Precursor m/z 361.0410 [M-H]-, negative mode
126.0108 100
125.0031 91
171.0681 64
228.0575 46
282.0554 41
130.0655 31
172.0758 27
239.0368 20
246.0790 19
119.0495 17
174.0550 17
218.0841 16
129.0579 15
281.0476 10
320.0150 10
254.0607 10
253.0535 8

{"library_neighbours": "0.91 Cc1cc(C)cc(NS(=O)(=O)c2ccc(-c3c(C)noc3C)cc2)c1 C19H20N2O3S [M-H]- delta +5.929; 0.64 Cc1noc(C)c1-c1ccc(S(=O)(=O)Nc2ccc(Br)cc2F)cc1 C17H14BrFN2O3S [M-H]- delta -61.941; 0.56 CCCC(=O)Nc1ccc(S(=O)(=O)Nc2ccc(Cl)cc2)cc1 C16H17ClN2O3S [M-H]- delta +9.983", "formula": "C17H15ClN2O3S", "fragments": "172.0758 C11H10NO-; 130.0655 C9H8N-; 129.0579 C9H7N-; 126.0108 C6H5ClN-", "smiles": "Cc1noc(C)c1-c1ccc(S(=O)(=O)Nc2ccc(Cl)cc2)cc1", "name": "N-(4-CHLOROPHENYL)-4-(3,5-DIMETHYL-1,2-OXAZOL-4-YL)BENZENE-1-SULFONAMIDE", "instrument": "Orbitrap ID-X", "collision_energy": "NCE 60%"}
